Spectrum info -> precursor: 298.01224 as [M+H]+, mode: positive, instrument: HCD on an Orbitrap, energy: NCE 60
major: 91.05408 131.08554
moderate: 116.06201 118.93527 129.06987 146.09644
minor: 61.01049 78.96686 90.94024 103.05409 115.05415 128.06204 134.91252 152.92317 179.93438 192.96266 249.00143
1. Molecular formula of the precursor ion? C13H13ClNOS2+
2. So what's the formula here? C13H12ClNOS2
3. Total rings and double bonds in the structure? 8
4. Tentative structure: CC1c2ccccc2CCN1c1ssc(=O)c1Cl
